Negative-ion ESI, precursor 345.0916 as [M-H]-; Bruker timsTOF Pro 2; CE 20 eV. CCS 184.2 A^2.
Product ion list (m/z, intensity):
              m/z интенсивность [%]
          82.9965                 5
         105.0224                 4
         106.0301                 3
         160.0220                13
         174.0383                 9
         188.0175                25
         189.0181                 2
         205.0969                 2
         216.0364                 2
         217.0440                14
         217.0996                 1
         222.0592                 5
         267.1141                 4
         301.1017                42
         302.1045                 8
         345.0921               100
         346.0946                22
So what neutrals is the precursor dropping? CO2 (carbon dioxide) to 301.1017. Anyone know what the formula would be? C17H18N2O4S. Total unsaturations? 10. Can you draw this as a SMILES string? O=C(O)c1cccc(C(=O)N(Cc2cccs2)CC2CCCO2)n1. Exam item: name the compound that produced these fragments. 6-{[(oxolan-2-yl)methyl][(thiophen-2-yl)methyl]carbamoyl}pyridine-2-carboxylic acid.
